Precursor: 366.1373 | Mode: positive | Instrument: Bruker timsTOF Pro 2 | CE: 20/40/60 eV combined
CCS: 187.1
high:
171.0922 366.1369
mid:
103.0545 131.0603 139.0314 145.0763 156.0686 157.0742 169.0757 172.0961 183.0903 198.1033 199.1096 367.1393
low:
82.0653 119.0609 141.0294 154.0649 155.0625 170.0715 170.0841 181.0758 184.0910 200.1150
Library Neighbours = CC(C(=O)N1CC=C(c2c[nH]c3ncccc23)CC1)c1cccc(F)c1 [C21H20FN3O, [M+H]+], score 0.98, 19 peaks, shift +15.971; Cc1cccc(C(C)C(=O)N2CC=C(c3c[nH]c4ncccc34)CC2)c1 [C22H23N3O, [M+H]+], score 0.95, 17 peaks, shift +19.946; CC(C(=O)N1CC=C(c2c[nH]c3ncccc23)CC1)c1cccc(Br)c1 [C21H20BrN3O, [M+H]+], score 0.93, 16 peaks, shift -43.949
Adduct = [M+H]+
Formula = C21H20ClN3O
Smiles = CC(C(=O)N1CC=C(c2c[nH]c3ncccc23)CC1)c1cccc(Cl)c1
Name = 2-(3-chlorophenyl)-1-(4-{1H-pyrrolo[2,3-b]pyridin-3-yl}-1,2,3,6-tetrahydropyridin-1-yl)propan-1-one
